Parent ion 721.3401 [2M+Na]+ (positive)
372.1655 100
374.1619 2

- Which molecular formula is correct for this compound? C16H23N5O4
- Which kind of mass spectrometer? Bruker timsTOF Pro 2
- Collision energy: 40 eV
- CCS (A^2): 251.6
